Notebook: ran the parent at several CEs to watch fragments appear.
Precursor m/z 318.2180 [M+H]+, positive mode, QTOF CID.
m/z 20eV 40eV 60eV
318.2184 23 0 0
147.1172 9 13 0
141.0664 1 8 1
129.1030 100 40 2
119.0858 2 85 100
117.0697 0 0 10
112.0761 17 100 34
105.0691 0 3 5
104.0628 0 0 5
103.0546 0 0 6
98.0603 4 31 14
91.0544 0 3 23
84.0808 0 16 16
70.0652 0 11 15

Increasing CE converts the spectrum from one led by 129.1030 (C6H13N2O+) to one led by 119.0858 (C9H11+).
Question: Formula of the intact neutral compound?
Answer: C18H27N3O2
Question: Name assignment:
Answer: 3-[1-(3,5-dimethylphenyl)propan-2-yl]-1-(1-methyl-6-oxopiperidin-3-yl)urea
Question: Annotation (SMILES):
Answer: Cc1cc(C)cc(CC(C)NC(=O)NC2CCC(=O)N(C)C2)c1
